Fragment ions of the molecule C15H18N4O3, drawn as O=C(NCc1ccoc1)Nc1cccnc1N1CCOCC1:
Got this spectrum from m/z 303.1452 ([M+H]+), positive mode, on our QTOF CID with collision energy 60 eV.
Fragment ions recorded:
78.034	17	C5H4N+
81.033	53	C5H5O+
91.029	30	C5H3N2+
92.050	12
93.045	68	C5H5N2+
107.060	17	C6H7N2+
119.024	23	C6H3N2O+
119.060	19	C7H7N2+
120.056	100	C6H6N3+
134.072	73	C7H8N3+
136.051	30	C6H6N3O+
136.087	29	C7H10N3+
162.066	29	C8H8N3O+
Collision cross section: 168.5
